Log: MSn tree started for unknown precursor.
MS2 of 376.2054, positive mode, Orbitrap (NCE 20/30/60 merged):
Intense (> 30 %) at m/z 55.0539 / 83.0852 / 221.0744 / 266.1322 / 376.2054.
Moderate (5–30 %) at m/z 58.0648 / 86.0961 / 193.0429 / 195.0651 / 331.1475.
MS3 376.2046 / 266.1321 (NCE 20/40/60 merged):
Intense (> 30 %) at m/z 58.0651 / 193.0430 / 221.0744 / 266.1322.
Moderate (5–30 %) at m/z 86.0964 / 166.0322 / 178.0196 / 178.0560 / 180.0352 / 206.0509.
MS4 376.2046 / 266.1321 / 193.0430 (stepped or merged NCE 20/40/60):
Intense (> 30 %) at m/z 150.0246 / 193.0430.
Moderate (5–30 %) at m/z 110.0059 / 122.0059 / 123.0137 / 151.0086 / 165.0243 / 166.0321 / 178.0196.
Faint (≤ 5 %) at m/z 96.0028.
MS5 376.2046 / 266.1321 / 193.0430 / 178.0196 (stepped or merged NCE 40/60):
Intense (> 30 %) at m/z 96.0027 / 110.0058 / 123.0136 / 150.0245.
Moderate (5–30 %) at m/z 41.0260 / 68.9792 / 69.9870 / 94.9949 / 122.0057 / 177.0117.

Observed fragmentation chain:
C20H30N3O2S+, minus C7H10O gives C13H20N3OS+, minus C4H11N gives C9H9N2OS+, minus CH3 gives C8H6N2OS+
adduct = [M+H]+
formula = C20H29N3O2S
smiles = COc1ccc2sc(N(CCCN(C)C)C(=O)C3CCCCC3)nc2c1
